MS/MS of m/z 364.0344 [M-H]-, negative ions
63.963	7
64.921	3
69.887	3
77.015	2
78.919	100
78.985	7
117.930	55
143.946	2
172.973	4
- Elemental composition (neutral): C12H20BrN3O3S
- Can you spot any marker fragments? 78.919 = bromide
- List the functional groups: amide, sulfone, pyrazole, aryl bromide
- Structural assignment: CCc1n[nH]c(C(=O)N(CC)C(C)CS(C)(=O)=O)c1Br
- Name: 4-bromo-N,3-diethyl-N-(1-methanesulfonylpropan-2-yl)-1H-pyrazole-5-carboxamide
- Instrument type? Bruker timsTOF Pro 2
- Which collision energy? 60 eV
- CCS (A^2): 172.1
